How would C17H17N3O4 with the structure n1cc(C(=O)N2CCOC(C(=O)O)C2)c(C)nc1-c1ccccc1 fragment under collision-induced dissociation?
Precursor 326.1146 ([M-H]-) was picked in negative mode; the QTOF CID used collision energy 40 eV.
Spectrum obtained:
intense (>30%): 169.078 [C11H9N2-] | moderate (5-30%): 194.073 [C12H8N3-]; 208.089 [C13H10N3-]; 238.099 [C14H12N3O-] | faint (<5%): 207.082; 222.066 [C13H8N3O-]
Ion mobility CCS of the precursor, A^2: 180.8
